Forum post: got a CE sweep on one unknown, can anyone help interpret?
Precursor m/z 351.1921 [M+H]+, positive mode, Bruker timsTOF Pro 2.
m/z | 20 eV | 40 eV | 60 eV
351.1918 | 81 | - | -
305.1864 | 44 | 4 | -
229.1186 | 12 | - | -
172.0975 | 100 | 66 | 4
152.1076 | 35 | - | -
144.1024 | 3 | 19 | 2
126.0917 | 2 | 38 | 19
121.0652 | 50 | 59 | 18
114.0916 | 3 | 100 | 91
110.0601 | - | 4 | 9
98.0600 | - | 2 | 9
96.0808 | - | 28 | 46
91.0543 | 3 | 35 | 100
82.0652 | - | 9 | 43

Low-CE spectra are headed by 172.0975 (C8H14NO3+); high-CE spectra are headed by 91.0543 (C7H7+).
Q: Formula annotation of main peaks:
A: 305.1864 C17H25N2O3+; 229.1186 C10H17N2O4+; 172.0975 C8H14NO3+; 152.1076 C9H14NO+; 144.1024 C7H14NO2+; 126.0917 C7H12NO+; 121.0652 C8H9O+; 114.0916 C6H12NO+
Q: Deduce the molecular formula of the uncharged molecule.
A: C18H26N2O5
Q: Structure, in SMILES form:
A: COCC1(C(=O)O)CCCN1CC(=O)N(C)Cc1ccccc1OC
